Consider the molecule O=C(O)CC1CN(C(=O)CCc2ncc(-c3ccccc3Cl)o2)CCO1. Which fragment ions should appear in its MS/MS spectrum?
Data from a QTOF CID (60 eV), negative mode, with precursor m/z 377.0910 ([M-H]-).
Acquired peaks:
s (>30%): m/z 65.9987 [C3NO-], 178.0060 [C9H5ClNO-]
m (5-30%): m/z 80.0506 [C5H6N-], 94.0285 [C5H4NO-], 110.9986, 135.9954, 142.0288 [C9H4NO-], 144.0660 [C6H10NO3-], 170.0617 [C11H8NO-], 206.0393, 227.0807
w (<5%): m/z 106.0674 [C7H8N-], 108.0442 [C6H6NO-], 134.0632, 148.0646 [C8H8N2O-], 160.0399 [C9H6NO2-]
Collision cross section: 186.0
